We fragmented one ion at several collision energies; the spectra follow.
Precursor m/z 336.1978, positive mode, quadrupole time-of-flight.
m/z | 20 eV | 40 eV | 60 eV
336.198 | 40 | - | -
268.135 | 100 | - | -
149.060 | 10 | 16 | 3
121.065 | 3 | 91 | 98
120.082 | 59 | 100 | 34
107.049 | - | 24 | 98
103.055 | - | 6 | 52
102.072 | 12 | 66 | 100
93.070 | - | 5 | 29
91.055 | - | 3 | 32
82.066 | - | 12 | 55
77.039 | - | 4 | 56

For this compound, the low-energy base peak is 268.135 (C14H19FNO3+) and the high-energy base peak is 102.072 (C5H9FN+).
adduct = [M+H]+
fragments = 268.135 C14H19FNO3+, 149.060 C9H9O2+, 121.065 C8H9O+, 120.082 C5H11FNO+, 107.049 C7H7O+, 103.055 C8H7+, 102.072 C5H9FN+, 93.070 C7H9+
formula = C19H26FNO3
smiles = O=C(CCc1cccc(OC2CCCC2)c1)N1CC(F)CC1CO
